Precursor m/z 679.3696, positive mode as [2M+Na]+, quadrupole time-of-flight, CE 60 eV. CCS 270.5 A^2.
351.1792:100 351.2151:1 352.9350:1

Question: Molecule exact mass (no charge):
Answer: 328.1899
Question: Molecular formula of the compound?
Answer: C18H24N4O2
Question: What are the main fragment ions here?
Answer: 351.1792 C18H24N4NaO2+
